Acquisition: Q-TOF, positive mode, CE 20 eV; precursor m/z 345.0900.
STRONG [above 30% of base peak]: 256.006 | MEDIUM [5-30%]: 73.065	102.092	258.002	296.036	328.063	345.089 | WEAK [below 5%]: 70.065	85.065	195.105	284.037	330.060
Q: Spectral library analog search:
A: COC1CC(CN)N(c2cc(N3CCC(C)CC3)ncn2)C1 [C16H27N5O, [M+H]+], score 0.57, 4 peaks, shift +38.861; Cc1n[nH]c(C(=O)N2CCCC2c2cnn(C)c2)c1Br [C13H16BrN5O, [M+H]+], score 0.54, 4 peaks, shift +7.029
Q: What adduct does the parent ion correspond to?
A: [M+H]+
Q: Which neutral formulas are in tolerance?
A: C12H16F4N2O3S (+2.8 ppm), C17H14ClFN4O (-3.8 ppm), C13H23F2O2PS2 (-5.2 ppm), C11H18F2N2O6S (-7.7 ppm); 106 CHNOPSFCl formulas within 10 ppm
Q: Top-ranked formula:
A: C12H16F4N2O3S
Q: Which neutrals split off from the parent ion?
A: H3N (ammonia) to 328.063
Q: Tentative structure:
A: COCC(C)(N)CNc1ccc(F)cc1S(=O)(=O)C(F)(F)F
